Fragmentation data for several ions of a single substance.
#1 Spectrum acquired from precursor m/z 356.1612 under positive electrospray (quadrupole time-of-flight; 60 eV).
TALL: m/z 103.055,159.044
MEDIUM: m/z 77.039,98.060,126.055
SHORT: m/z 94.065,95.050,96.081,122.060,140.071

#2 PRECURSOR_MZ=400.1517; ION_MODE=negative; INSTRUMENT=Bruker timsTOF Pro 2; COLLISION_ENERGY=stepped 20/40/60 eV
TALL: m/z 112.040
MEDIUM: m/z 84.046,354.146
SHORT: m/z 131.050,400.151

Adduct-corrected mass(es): 355.1539 from 356.1612 as [M+H]+, 355.1535 from 400.1517 as [M+HCOO]-.
{"formula": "C19H21N3O4", "fragments": "from the [M+H]+ precursor, 159.044 C10H7O2+, 126.055 C6H8NO2+, 103.055 C8H7+, 98.060 C5H8NO+, 77.039 C6H5+", "smiles": "Cc1cccc2cc(C(=O)N3CC(N4CC(C(=O)NC)CC4=O)C3)oc12", "name": "N-methyl-1-[1-(7-methyl-1-benzofuran-2-carbonyl)azetidin-3-yl]-5-oxopyrrolidine-3-carboxamide"}
